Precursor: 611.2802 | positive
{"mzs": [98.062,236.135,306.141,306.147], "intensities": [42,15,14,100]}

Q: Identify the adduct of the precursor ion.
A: [2M+H]+
Q: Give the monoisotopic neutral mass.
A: 305.1376
Q: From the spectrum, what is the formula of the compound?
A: C15H19N3O4
Q: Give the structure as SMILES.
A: Cc1ccc(N2CCN(C(=O)C3CCC(=O)N3C)CC2=O)o1
Q: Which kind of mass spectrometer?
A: Bruker timsTOF Pro 2
Q: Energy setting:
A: 40 eV
Q: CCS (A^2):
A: 258.7
